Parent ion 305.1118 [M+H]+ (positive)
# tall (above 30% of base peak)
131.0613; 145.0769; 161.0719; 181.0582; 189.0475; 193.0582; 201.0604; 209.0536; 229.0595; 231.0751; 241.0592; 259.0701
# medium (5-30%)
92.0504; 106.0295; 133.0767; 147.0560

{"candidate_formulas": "C8H19ClF2N6S (-1.1 ppm), C15H19ClF2O2 (+1.2 ppm), C8H21N2O8P (+3.2 ppm), C13H15F3N2O3 (+3.4 ppm), C11H12F4N6 (-4.7 ppm); 49 CHNOPSFCl formulas within 10 ppm", "formula": "C13H15F3N2O3", "neutral_losses": "C2H6O (ethanol) to 259.0701", "rdbe": "6", "smiles": "CCOC(=O)c1cccnc1N1CCOC(C(F)(F)F)C1", "instrument": "Bruker timsTOF Pro 2", "collision_energy": "40 eV", "ccs": "161.0"}
